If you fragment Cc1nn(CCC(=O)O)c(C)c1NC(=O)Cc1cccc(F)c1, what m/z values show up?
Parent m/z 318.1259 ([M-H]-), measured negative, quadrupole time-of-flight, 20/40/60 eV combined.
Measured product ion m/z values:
strong (>30%): 246.106 [C13H13FN3O-]
medium (5-30%): 318.127 [C16H17FN3O3-] 136.052 [C6H6N3O-] 135.025 [C8H4FO-] 110.073 [C5H8N3-] 109.047 [C7H6F-]
weak (<5%): 95.049
Ion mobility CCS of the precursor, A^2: 170.0
